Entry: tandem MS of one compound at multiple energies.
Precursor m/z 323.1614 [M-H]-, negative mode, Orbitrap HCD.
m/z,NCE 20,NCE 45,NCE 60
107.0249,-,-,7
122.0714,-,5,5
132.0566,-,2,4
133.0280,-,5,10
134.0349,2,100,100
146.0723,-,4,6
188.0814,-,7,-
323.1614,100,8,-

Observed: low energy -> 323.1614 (C17H19N6O-) base peak; high energy -> 134.0349 (C6H4N3O-) base peak.
FRAGMENTS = 134.0349 C6H4N3O-
FORMULA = C17H20N6O
SMILES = n1(C2CCN(c3cc(CC)ncn3)CC2)c(=O)[nH]c2cccnc21
